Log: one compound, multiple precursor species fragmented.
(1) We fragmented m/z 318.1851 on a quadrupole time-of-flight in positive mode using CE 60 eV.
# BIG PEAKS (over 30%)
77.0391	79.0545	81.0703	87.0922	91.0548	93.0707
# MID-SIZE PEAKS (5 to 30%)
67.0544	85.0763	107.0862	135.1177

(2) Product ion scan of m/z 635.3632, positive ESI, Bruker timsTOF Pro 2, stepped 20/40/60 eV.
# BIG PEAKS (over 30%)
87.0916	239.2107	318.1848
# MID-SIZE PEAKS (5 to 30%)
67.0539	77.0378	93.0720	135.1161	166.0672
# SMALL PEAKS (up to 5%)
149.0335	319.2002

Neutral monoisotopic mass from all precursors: 317.1778 from 318.1851 as [M+H]+, 317.1780 from 635.3632 as [2M+H]+.
formula: C14H27N3O3S
fragments: from the [2M+H]+ precursor, 318.1848 C14H28N3O3S+; 239.2107 C14H27N2O+; 135.1161 C10H15+; 87.0916 C4H11N2+; 67.0539 C5H7+
smiles: NS(=O)(=O)N1CCN(C(=O)CCCC2CCCCC2)CC1
name: 4-(4-cyclohexylbutanoyl)piperazine-1-sulfonamide
